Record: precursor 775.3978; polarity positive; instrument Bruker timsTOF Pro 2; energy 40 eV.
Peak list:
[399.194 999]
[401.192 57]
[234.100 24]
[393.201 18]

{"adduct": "[2M+Na]+", "neutral_mass": "376.2045", "formula": "C18H28N6OS", "smiles": "CCc1nc(CN2CCN(C(=O)Nc3cnn(C(C)(C)C)c3)CC2)cs1"}
